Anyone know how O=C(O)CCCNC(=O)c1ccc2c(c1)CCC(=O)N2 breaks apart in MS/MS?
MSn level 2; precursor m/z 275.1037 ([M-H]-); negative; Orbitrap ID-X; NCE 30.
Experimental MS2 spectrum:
MZ = 41.998,144.046,146.061,189.067,229.099,231.114,257.093,275.104
Abundance = 19,16,100,54,7,40,19,55
